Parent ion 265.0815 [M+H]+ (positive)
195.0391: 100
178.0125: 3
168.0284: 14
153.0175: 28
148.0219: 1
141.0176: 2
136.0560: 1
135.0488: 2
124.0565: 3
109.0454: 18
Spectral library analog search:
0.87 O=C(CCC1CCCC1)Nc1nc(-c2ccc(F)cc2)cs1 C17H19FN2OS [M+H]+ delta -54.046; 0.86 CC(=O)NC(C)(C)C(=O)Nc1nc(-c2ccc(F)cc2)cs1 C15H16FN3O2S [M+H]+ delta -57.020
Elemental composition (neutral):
C13H13FN2OS
Which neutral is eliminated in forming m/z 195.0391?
C4H6O
RDBE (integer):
8
Structure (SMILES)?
CC(C)C(=O)Nc1nc(-c2ccc(F)cc2)cs1
MS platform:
Bruker timsTOF Pro 2
Collision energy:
40 eV
CCS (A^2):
159.4
